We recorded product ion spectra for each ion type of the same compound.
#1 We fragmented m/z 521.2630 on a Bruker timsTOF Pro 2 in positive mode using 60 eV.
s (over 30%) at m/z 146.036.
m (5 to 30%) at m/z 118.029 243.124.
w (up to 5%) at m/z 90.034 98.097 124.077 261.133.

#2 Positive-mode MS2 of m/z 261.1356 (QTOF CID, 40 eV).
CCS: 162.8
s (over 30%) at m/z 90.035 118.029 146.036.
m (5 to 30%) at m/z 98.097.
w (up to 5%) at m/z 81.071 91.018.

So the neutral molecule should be 260.1279 from 521.2630 as [2M+H]+, 260.1283 from 261.1356 as [M+H]+.
Chemical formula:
C13H16N4O2
Assigned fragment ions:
from the [2M+H]+ precursor, 243.124 C13H15N4O+, 146.036 C7H4N3O+, 98.097 C6H12N+
Write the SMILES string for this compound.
CCC1(O)CCN(C(=O)c2ccc3[nH]nnc3c2)C1
